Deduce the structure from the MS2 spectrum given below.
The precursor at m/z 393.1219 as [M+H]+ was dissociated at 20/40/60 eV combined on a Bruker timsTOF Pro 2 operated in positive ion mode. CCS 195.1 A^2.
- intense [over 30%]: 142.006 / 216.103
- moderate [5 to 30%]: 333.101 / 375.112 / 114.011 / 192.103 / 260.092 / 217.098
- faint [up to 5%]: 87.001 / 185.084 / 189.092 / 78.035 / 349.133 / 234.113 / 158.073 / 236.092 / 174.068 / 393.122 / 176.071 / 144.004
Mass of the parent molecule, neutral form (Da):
392.1139
Losses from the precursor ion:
H2O (water) to 375.112, C2H4O2 (acetic acid) to 333.101
Chemical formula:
C19H21ClN2O5
Which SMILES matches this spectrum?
COc1cc2c(cc1OC)C(CC(=O)O)N(C(=O)c1cc(Cl)cn1C)CC2
